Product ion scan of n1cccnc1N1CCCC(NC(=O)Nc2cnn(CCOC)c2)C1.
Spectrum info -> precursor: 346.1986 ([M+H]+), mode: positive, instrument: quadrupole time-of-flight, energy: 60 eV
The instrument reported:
{"mzs": [79.030, 96.056, 106.041, 108.056, 133.064, 134.072, 136.051, 162.103],
 "intensities": [0.09, 0.05, 0.07, 0.36, 0.06, 1.00, 0.04, 0.42],
 "ion": ["C4H3N2+", "C4H6N3+", "C5H4N3+", "C5H6N3+", "", "C7H8N3+", "C6H6N3O+", "C9H12N3+"]}
CCS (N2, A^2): 181.9
